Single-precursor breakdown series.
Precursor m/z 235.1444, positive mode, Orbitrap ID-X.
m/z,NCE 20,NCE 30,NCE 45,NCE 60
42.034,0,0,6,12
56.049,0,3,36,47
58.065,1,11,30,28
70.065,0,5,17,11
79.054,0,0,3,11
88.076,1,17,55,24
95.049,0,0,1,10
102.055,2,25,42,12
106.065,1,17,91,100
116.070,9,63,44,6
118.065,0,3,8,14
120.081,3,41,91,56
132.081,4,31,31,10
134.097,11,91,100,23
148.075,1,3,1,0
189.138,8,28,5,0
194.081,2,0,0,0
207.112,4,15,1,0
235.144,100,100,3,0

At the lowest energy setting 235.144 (C13H19N2O2+) is the base peak; at the highest, 106.065 (C7H8N+) is.
{"adduct": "[M+H]+", "fragments": "207.112 C11H15N2O2+, 189.138 C12H17N2+, 134.097 C9H12N+, 132.081 C9H10N+, 120.081 C8H10N+, 118.065 C8H8N+, 116.070 C5H10NO2+, 106.065 C7H8N+", "formula": "C13H18N2O2", "smiles": "O=C(O)CN1CCCN(c2ccccc2)CC1"}
